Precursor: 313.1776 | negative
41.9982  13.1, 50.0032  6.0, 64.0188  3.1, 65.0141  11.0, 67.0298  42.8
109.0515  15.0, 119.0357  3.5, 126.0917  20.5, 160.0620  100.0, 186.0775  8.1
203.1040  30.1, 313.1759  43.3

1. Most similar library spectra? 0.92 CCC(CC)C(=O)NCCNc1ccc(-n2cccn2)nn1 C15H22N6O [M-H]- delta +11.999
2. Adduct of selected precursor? [M-H]-
3. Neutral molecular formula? C16H22N6O
4. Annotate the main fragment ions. 203.1040 C9H11N6-, 186.0775 C9H8N5-, 160.0620 C7H6N5-, 126.0917 C7H12NO-, 67.0298 C3H3N2-, 65.0141 C3HN2-, 50.0032 C3N-, 41.9982 CNO-
5. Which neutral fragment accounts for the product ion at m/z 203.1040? C7H10O
6. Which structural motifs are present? amide, pyrazole
7. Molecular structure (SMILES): C1CCCC(C(=O)NCCNc2ccc(-n3cccn3)nn2)C1
8. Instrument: Orbitrap ID-X, MSn scans merged into one pseudo-MS2
9. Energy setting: merged NCE 20/30/40/60
